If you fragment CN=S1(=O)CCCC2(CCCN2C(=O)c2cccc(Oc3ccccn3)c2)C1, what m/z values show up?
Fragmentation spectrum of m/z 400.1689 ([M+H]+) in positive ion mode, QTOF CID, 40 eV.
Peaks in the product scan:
170.0603|235 [C11H8NO+]
184.0760|156 [C12H10NO+]
185.0837|542 [C12H11NO+]
198.0550|796 [C12H8NO2+]
212.1071|55 [C14H14NO+]
227.1307|140 [C15H17NO+]
252.0899|46 [C15H12N2O2+]
279.1132|999 [C17H15N2O2+]
292.1569|46 [C19H20N2O+]
293.1286|60 [C18H17N2O2+]
305.1651|197 [C20H21N2O+]
321.1602|565 [C20H21N2O2+]
